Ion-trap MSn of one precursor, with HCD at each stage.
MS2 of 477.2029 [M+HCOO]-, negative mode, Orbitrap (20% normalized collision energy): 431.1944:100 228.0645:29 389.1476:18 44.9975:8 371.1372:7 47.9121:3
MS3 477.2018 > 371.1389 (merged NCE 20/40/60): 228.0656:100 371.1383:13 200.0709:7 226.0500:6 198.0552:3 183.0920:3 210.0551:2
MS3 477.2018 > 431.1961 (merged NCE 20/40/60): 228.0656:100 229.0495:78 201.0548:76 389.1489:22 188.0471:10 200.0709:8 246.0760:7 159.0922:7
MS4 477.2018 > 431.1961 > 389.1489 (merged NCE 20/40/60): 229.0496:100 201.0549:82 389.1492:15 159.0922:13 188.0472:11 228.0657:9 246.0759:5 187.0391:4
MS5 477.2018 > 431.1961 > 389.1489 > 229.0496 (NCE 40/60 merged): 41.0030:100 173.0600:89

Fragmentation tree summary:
C27H29N2O6- -(C4H10O3)-> C23H19N2O3-
C27H29N2O6- -(CH2O2)-> C26H27N2O4- -(C3H6)-> C23H21N2O4- -(C10H12N2)-> C13H9O4-
Formula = C26H28N2O4
Smiles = Cc1cc(=O)oc2cc(OC(C)C)c(CCC(=O)NCCc3c[nH]c4ccccc34)cc12
Name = N-[2-(1H-indol-3-yl)ethyl]-3-[4-methyl-2-oxo-7-(propan-2-yloxy)-2H-chromen-6-yl]propanamide
